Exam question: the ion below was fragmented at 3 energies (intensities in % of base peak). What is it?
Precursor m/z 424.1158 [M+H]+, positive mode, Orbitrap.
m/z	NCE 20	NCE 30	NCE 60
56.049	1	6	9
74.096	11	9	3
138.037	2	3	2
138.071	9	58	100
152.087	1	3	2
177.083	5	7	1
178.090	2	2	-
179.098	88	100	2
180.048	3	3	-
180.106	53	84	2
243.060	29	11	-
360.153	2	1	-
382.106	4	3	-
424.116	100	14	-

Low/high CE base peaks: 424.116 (C19H23FN3O3S2+) / 138.071 (C8H9FN+).
Which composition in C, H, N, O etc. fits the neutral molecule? C19H22FN3O3S2
Suggested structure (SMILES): CC(=O)N1CCc2sc(S(=O)(=O)N3CCN(c4ccccc4F)CC3)cc2C1
State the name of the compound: 1-(2-{[4-(2-FLUOROPHENYL)PIPERAZIN-1-YL]SULFONYL}-4H,5H,6H,7H-THIENO[3,2-C]PYRIDIN-5-YL)ETHAN-1-ONE
